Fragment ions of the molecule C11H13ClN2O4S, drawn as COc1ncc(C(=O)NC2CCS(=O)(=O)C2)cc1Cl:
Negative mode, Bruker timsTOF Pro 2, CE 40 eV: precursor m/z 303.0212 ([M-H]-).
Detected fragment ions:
239.059:8[C11H12ClN2O2-] 211.028:38[C9H8ClN2O2-] 185.012:9[C7H6ClN2O2-] 142.006:64[C6H5ClNO-] 111.997:10[C5H3ClN-] 96.046:10[C5H6NO-] 78.987:100[CH3O2S-] 63.963:33[O2S-]
CCS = 169.0
